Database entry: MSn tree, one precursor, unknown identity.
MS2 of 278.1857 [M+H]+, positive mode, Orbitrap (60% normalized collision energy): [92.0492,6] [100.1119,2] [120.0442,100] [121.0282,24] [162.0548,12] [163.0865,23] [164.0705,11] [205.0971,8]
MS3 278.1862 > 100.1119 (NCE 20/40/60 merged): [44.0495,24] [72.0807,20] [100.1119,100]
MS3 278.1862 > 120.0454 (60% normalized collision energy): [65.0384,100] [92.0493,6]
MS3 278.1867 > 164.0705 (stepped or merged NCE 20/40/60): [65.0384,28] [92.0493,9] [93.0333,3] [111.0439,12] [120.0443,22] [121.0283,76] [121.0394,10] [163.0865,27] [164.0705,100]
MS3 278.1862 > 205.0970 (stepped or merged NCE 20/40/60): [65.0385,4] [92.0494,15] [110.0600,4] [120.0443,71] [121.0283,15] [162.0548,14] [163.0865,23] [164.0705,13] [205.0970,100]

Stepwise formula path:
C15H24N3O2+ -(C9H10N2O2)-> C6H14N+
C15H24N3O2+ -(C8H18N2O)-> C7H6NO+
C15H24N3O2+ -(C6H14N2)-> C9H10NO2+
C15H24N3O2+ -(C4H11N)-> C11H13N2O2+
- Identify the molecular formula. C15H23N3O2
- Title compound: N-Acetylprocainamide
- Annotation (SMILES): CCN(CC)CCNC(=O)c1ccc(NC(C)=O)cc1
